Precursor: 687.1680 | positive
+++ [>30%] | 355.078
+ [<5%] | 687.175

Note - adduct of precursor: [2M+Na]+
Formula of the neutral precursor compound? C16H11F3N4O
MS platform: Bruker timsTOF Pro 2
CE: stepped 20/40/60 eV
CCS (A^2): 281.9
